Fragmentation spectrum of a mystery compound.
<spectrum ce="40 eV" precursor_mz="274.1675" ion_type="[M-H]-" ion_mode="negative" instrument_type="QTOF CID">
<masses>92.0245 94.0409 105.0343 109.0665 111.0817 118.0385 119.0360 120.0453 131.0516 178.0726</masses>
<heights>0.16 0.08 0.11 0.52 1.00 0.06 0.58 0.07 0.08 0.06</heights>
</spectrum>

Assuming [M-H]-, what neutral mass results? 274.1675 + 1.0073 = 275.1748 Da.
The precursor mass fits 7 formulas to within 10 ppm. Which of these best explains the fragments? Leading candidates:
C14H21N5O +0.6 ppm, 98%
C11H22FN5O2 -3.5 ppm, 64%
C12H26N3O2P -5.4 ppm, 59%
C13H25NO5 +5.5 ppm, 82%
C13H26ClN3O -6.0 ppm, 56%
Fragment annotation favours C14H21N5O, with a +0.6 ppm error and RDBE of 7.
Reading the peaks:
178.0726 C7H8N5O-, loss of C7H12
119.0360 C5H3N4-, loss of C9H17NO
111.0817 C7H11O-, loss of C7H9N5
109.0665 C7H9O-, loss of C7H11N5
Fragmentation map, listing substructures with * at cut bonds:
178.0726 *OCCNc1ccc2nncn2n1
119.0360 *c1ccc2nncn2n1
111.0817 *OC1CCCCC1C
109.0665 *COC1CCCCC1*
The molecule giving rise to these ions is CC1CCCCC1OCCNc1ccc2nncn2n1 (C14H21N5O).
